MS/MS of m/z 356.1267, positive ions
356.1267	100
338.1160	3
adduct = [M+H]+
neutral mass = 355.1200
formula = C18H18ClN5O
fragments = 338.1160 C18H17ClN5+
class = Benzenoids > Benzene and substituted derivatives > Aniline and substituted anilines
groups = alcohol; aniline nitrogen; benzene ring; pyridine; pyrimidine; aryl chloride
smiles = C(O)CCNc1cc(-c2ccnc(Nc3cccc(Cl)c3)n2)ccn1
instrument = Orbitrap ID-X
collision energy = 20% (normalized)
